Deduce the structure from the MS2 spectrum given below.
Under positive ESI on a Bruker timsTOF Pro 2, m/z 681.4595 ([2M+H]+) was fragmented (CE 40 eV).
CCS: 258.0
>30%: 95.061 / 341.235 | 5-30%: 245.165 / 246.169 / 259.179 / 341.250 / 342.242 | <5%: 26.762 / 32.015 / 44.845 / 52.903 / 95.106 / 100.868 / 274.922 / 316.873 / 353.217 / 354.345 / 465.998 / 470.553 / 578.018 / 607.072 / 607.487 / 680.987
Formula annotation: C20H28N4O
Structure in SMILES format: O=C(CCCc1ccccc1)N1CCCN(Cc2cnn(C)c2)CC1
